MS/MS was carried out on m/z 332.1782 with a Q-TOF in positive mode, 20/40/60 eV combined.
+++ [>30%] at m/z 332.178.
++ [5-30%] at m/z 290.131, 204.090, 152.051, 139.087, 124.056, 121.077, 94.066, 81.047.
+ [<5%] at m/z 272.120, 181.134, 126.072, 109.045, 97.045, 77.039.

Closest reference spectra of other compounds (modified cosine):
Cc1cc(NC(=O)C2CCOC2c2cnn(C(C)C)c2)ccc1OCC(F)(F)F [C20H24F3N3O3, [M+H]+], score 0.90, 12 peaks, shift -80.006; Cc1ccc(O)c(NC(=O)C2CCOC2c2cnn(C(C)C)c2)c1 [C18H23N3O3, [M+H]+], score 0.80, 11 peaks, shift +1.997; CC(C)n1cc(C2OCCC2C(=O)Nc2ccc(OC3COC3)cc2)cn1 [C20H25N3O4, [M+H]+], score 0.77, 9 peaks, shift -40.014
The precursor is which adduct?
[M+H]+
Formulas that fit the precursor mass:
C12H24F3N3O4 (-2.9 ppm), C18H22FN3O2 (+4.0 ppm), C15H26ClF4N (+5.8 ppm), C16H30NO2PS (-7.7 ppm); 35 CHNOPSFCl formulas within 10 ppm
Chemical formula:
C18H22FN3O2
Main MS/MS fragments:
290.131 C15H17FN3O2+; 272.120 C15H15FN3O+; 204.090 C11H12N2O2+; 152.051 C8H7FNO+; 124.056 C7H7FN+; 121.077 C7H9N2+; 97.045 C6H6F+; 94.066 C6H8N+
Which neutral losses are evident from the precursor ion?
C3H6 (propene) to 290.131
Report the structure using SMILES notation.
Cc1ccc(NC(=O)C2CCOC2c2cnn(C(C)C)c2)cc1F
Record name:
(2S,3S)-N-(3-fluoro-4-methylphenyl)-2-[1-(propan-2-yl)-1H-pyrazol-4-yl]oxolane-3-carboxamide
